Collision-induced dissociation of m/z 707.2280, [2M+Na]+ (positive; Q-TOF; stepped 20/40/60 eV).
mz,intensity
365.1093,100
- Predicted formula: C16H17F3N2O3
